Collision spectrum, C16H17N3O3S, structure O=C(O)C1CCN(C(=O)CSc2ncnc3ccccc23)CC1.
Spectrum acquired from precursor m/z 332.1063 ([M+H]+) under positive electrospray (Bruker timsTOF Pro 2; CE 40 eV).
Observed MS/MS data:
strong (>30%): 82.0651 [C5H8N+] 128.0710 [C6H10NO2+] 131.0608 [C8H7N2+] 142.0865 [C7H12NO2+] 175.0331 [C9H7N2S+] 203.0273 [C10H7N2OS+]
medium (5-30%): 84.0807 [C5H10N+] 110.0606 [C6H8NO+]
Ion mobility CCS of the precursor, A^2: 173.2
